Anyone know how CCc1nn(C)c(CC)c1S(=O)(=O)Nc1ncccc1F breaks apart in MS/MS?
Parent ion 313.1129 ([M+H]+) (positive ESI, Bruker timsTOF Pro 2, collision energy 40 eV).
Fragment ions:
[70.0664,15]|[82.0658,4]|[95.0612,4]|[107.0613,5]|[109.0767,48]|[111.0922,9] [C6H11N2+]|[112.0437,4]|[113.0514,4] [C5H6FN2+]|[121.0765,5] [C7H9N2+]|[122.0847,11]|[123.0921,10] [C7H11N2+]|[135.0925,7]|[137.1079,100]|[139.0329,3] [C6H7N2S+]|[139.1239,30] [C8H15N2+]|[153.1028,8]|[155.0646,16]|[165.0486,8]|[201.0706,72]|[247.1358,5]
